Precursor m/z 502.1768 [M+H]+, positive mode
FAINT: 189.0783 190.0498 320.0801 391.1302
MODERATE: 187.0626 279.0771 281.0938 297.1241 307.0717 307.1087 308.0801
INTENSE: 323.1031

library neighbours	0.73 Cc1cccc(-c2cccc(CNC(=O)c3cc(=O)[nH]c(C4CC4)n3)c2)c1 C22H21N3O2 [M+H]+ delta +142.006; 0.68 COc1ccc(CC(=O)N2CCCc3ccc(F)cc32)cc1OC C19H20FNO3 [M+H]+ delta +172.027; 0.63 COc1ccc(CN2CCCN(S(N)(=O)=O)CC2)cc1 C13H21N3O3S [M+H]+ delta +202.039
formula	C28H24FN3O5
fragments	391.1302 C22H19N2O5+, 323.1031 C18H15N2O4+, 307.0717 C17H11N2O4+, 189.0783 C11H11NO2+, 187.0626 C11H9NO2+
class	Organooxygen compounds / Ethers
smiles	COc1cc2nccc(Oc3ccc(NC(=O)C4(C(=O)Nc5ccc(F)cc5)CC4)cc3)c2cc1OC
name	Cabozantinib
instrument	Orbitrap ID-X
collision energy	60% (normalized)
